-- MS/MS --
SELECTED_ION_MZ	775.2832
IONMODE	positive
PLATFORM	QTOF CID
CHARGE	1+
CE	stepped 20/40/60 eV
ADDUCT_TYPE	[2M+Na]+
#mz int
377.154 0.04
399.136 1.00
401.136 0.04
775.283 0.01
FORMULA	C19H24N2O4S
PRECURSOR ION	C38H48N4NaO8S2+
